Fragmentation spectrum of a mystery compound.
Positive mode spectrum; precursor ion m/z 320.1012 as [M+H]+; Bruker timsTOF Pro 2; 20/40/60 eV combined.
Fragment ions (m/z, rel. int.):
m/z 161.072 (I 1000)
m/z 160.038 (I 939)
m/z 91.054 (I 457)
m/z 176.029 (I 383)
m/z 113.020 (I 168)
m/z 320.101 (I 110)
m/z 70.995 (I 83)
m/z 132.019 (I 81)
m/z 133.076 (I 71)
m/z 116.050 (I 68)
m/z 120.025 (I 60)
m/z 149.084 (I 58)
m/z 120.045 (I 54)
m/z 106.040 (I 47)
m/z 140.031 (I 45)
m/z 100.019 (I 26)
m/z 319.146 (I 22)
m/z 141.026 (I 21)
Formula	C16H12F3N3O
Name	N-[(5-benzyl-1,3,4-oxadiazol-2-yl)methyl]-2,4,5-trifluoroaniline
Smiles	Fc1cc(F)c(NCc2nnc(Cc3ccccc3)o2)cc1F
